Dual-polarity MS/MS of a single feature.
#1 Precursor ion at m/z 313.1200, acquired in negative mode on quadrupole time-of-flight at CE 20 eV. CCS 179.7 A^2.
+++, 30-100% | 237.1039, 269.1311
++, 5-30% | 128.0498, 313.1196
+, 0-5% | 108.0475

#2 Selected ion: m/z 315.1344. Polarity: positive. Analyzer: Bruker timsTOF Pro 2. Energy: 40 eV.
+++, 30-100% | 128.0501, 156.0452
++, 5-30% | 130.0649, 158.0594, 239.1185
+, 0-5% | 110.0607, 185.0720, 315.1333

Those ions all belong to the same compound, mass 314.1273 from 313.1200 as [M-H]-, 314.1271 from 315.1344 as [M+H]+.
Question: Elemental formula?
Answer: C17H18N2O4
Question: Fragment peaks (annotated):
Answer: from the [M+H]+ precursor, 239.1185 C15H15N2O+, 158.0594 C10H8NO+, 156.0452 C10H6NO+, 130.0649 C9H8N+, 128.0501 C9H6N+
Question: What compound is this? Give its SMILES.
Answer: COCC1(C(=O)O)CCN(C(=O)c2ccc3cccnc3c2)C1
